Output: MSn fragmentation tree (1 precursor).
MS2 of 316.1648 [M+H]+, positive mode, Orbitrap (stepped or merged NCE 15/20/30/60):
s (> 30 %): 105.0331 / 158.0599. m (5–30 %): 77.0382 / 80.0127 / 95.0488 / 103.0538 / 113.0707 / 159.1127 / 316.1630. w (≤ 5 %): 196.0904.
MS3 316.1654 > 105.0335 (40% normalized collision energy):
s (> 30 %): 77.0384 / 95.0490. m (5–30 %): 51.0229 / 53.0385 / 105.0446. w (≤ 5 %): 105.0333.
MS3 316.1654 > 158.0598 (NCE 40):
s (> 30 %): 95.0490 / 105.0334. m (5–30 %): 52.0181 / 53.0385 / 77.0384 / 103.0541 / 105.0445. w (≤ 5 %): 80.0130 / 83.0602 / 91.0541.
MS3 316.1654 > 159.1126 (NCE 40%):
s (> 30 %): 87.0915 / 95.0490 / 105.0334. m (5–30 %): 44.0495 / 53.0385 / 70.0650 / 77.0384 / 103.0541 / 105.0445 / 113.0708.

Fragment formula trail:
C17H22N3O3+ -(C7H14N2O2)-> C10H8NO+
C17H22N3O3+ -(C10H7NO)-> C7H15N2O2+
Q: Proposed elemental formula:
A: C17H21N3O3
Q: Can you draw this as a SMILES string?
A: CCOC(=O)N1CCN(Cc2cnoc2-c2ccccc2)CC1
Q: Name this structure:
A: ETHYL 4-[(5-PHENYL-1,2-OXAZOL-4-YL)METHYL]PIPERAZINE-1-CARBOXYLATE
